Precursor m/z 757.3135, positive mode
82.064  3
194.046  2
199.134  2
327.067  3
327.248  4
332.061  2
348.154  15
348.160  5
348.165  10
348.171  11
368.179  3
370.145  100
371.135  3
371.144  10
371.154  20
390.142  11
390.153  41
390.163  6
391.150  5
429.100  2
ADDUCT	[2M+Na]+
NEUTRAL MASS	367.1620
FORMULA	C17H20F3N5O
PRECURSOR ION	C34H40F6N10NaO2+
SMILES	C1CCC(NC(=O)c2nnn(-c3ccc(F)c(F)c3)c2C)CN1CCF
INSTRUMENT	Bruker timsTOF Pro 2
COLLISION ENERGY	60 eV
CCS	262.4
